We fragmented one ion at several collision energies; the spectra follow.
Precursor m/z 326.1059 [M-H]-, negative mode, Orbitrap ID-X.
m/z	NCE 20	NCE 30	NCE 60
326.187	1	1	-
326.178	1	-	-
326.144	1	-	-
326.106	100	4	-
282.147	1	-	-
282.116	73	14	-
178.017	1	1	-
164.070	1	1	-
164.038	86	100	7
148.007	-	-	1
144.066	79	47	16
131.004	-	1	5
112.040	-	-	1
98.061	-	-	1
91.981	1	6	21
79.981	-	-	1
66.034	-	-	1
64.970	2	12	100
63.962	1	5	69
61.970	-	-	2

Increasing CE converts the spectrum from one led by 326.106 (C15H20NO5S-) to one led by 64.970 (HO2S-).
Formula: C15H21NO5S
Smiles: COC1(C(=O)O)CCN(S(=O)(=O)Cc2c(C)cccc2C)C1
